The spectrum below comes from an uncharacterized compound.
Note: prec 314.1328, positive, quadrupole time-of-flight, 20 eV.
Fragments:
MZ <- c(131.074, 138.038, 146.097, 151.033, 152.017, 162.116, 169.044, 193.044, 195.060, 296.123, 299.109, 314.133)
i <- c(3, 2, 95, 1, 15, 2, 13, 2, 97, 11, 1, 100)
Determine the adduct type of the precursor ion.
[M+H]+
Neutral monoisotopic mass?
313.1249
Propose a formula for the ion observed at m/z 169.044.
C7H9N2OS+
Characteristic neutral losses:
H2O (water) to 296.123
Q: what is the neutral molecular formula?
C17H19N3OS
Number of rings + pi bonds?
10
Proposed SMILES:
CN1CCN(C(=O)c2csc(C3CC3)n2)Cc2ccccc21
Best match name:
4-(2-cyclopropyl-1,3-thiazole-4-carbonyl)-1-methyl-2,3,4,5-tetrahydro-1H-1,4-benzodiazepine
